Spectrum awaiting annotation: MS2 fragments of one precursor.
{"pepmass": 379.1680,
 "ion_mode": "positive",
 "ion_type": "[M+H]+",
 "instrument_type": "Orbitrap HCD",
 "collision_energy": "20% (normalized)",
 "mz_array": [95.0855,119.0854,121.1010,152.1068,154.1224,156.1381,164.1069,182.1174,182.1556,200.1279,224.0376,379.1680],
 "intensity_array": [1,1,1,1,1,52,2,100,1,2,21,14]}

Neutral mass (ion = [M+H]+): 379.1680 - 1.0073 = 378.1607 Da.
With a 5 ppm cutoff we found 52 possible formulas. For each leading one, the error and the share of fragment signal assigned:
C11H22N8O7 -1.1 ppm, 100%
C19H26N2O4S -1.6 ppm, 100%
C12H26N8O2S2 -3.4 ppm, 100%
Although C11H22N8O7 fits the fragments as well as C19H26N2O4S does, the formula is C19H26N2O4S (-1.6 ppm, RDBE 8).
My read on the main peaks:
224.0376 C10H10NO3S+, loss of C9H17NO
182.1174 C10H16NO2+, loss of C9H11NO2S
156.1381 C9H18NO+, loss of C10H9NO3S
The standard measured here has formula C19H26N2O4S and structure CSc1cc2c(cc1NC(=O)N1CCC(C3CCOCC3)C1)OCCO2.
